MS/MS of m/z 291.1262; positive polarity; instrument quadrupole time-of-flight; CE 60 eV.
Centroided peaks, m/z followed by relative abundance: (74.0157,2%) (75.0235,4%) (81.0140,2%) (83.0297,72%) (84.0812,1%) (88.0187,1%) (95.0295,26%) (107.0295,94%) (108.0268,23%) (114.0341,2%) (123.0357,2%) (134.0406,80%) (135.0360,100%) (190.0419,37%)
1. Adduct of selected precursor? [M+H]+
2. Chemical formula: C14H15FN4O2
3. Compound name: {1-[2-(4-fluorophenyl)-2H-1,2,3-triazole-4-carbonyl]pyrrolidin-2-yl}methanol
4. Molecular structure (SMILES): O=C(c1cnn(-c2ccc(F)cc2)n1)N1CCCC1CO
